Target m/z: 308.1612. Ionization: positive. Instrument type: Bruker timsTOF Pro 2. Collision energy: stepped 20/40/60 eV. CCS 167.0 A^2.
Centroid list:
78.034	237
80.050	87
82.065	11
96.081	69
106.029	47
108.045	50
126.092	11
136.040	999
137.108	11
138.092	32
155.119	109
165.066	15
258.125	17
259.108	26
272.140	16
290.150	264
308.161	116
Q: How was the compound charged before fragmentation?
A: [M+H]+
Q: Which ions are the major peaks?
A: 290.150 C15H20N3O3+, 155.119 C8H15N2O+, 136.040 C7H6NO2+, 108.045 C6H6NO+, 106.029 C6H4NO+, 96.081 C6H10N+, 80.050 C5H6N+, 78.034 C5H4N+
Q: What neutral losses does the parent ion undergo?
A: H2O (water) to 290.150
Q: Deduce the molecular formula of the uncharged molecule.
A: C15H21N3O4
Q: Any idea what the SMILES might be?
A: CNC(=O)CC1(O)CCCN(C(=O)c2cccnc2OC)C1
